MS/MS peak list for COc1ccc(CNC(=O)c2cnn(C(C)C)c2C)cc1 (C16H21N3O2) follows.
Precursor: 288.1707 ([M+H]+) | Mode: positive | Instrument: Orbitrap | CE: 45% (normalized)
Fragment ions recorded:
> 55.054 30
> 148.086 26 "C8H10N3+"
> 163.110 57 "C9H13N3+"
> 178.134 100
> 189.102 21
> 205.084 32
> 206.129 36
> 218.092 19
> 219.100 36
> 232.144 27 "C13H18N3O+"
> 244.108 20 "C13H14N3O2+"
> 288.171 93 "C16H22N3O2+"
